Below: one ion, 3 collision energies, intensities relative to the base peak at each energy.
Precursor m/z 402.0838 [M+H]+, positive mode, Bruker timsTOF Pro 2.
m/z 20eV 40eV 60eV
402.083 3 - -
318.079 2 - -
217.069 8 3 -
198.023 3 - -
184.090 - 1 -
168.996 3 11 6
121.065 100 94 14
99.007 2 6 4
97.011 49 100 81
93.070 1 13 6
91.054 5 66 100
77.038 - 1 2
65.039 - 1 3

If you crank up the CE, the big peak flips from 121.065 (C8H9O+) to 91.054 (C7H7+).
formula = C20H19NO4S2
smiles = COC(=O)c1ccc(C(=O)N(Cc2cccs2)Cc2ccccc2OC)s1
